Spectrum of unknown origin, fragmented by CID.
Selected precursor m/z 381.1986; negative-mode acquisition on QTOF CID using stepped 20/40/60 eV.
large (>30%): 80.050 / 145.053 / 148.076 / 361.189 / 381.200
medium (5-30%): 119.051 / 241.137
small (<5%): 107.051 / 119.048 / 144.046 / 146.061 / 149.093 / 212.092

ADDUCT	[M-H]-
NEUTRAL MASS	382.2057
PRECURSOR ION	C23H26FN2O2-
FRAGMENTS	361.189 C23H25N2O2-; 148.076 C9H10NO-; 146.061 C9H8NO-; 145.053 C9H7NO-; 80.050 C5H6N-
NEUTRAL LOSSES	FH (hydrogen fluoride) to 361.189
FORMULA	C23H27FN2O2
RDBE	11
GROUPS	amide; benzene ring; piperidine; aryl fluoride
SMILES	Cc1cc(C)cc(C(=O)N2CCCC(C(=O)NC(C)c3ccccc3F)C2)c1
NAME	1-(3,5-dimethylbenzoyl)-N-[1-(2-fluorophenyl)ethyl]piperidine-3-carboxamide
